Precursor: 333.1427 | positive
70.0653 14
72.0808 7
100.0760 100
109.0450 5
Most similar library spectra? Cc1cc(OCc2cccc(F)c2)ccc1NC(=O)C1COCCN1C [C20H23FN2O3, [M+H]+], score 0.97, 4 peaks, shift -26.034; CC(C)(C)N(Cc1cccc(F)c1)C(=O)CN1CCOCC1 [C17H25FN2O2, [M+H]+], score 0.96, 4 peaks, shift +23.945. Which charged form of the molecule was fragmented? [M+H]+. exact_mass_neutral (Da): 332.1348. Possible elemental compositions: C15H19F3N2O3 (+1.9 ppm), C13H16N8O3 (+2.7 ppm), C13H24F3O4P (-3.0 ppm); 60 CHNOPSFCl formulas within 10 ppm. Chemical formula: C15H19F3N2O3. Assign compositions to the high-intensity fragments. 100.0760 C5H10NO+; 72.0808 C4H10N+; 70.0653 C4H8N+. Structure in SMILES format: CN(Cc1ccccc1OC(F)(F)F)C(=O)CN1CCOCC1. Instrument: Bruker timsTOF Pro 2. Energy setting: 60 eV. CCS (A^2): 167.6.
